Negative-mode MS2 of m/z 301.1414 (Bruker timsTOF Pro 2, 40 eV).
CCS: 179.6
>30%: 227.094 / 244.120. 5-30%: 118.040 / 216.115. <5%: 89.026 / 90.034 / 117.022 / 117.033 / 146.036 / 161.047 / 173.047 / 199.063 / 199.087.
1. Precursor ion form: [M-H]-
2. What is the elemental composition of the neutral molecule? C14H18N6O2
3. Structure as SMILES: CNC(=O)NC1CCN(C(=O)c2cccc3nn[nH]c23)CC1
